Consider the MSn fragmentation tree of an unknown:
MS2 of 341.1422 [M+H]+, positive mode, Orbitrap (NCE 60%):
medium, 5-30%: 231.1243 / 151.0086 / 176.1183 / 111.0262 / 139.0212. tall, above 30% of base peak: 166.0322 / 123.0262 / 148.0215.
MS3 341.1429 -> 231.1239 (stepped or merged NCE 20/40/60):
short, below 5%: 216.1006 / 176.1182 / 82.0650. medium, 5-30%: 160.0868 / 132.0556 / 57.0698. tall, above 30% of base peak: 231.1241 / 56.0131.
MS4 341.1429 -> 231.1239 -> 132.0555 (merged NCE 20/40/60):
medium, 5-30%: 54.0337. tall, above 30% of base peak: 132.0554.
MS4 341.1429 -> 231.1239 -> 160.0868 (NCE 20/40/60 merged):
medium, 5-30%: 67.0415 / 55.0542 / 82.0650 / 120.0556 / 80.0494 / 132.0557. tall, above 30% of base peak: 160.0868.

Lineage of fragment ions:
C18H21N4OS+ -(C6H6S)-> C12H15N4O+ -(C3H5NO)-> C9H10N3+
Formula: C18H20N4OS
Smiles: CC(C)(C)c1cn2nc(C(=O)N3CCc4sccc4C3)ccc2n1
